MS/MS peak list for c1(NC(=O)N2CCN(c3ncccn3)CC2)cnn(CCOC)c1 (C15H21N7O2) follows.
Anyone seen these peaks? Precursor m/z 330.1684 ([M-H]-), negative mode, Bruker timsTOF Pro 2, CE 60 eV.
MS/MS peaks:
92.0256 41 = C4H2N3-, 94.0413 1000 = C4H4N3-, 108.0564 95 = C5H6N3-, 134.0719 31 = C7H8N3-, 163.0984 65 = C8H11N4-
CCS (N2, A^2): 190.5
